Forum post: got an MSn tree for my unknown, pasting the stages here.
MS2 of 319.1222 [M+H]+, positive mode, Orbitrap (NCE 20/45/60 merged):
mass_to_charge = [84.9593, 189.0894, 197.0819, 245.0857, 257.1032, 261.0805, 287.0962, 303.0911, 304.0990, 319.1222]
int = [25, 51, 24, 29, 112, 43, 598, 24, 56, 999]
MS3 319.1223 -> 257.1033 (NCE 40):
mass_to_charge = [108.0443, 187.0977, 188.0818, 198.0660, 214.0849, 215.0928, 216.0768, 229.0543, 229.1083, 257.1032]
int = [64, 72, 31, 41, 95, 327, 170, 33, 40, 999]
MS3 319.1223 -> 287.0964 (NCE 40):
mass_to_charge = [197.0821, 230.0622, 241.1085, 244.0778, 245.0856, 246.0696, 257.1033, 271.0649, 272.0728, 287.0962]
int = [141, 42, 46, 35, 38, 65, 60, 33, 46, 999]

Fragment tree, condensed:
C15H19N4O2S+ -(C2H6S)-> C13H13N4O2+
C15H19N4O2S+ -(CH4O)-> C14H15N4OS+
1. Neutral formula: C15H18N4O2S
2. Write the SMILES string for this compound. COc1ccc(NC(C)=O)cc1Nc1nc(SC)ncc1C
